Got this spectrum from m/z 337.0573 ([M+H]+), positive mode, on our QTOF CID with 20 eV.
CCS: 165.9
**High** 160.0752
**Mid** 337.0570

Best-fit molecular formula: C14H10F2N4O2S. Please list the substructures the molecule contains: sulfonamide; benzene ring; pyridine; pyrazole; aryl fluoride. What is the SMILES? O=S(=O)(Nc1cccnc1-n1cccn1)c1cc(F)cc(F)c1.
